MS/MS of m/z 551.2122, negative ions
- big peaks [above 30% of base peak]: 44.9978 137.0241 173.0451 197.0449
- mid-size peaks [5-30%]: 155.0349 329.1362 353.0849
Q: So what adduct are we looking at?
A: [M+HCOO]-
Q: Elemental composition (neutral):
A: C26H34O10
Q: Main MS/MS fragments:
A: 44.9978 CHO2-
Q: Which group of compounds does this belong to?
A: Phenylpropanoids and polyketides > 2-arylbenzofuran flavonoids
Q: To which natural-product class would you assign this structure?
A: Shikimates and Phenylpropanoids / Lignans
Q: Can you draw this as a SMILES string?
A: COc1cc(C2Oc3c(OC)cc(CCCO)cc3C2CO)ccc1OC1OC(C)C(O)C(O)C1O
Q: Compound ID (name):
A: Icariside E4
Q: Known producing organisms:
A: Acer truncatum, Acer saccharum
Q: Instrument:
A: Orbitrap ID-X
Q: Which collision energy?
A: 30% (normalized)
